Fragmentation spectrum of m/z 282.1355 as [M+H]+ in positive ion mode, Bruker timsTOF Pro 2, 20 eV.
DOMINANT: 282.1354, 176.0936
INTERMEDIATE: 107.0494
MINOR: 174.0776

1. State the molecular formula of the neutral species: C15H15N5O
2. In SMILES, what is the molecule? CN(Cc1ccc(O)cc1)c1ncnc2nc(N)ccc12
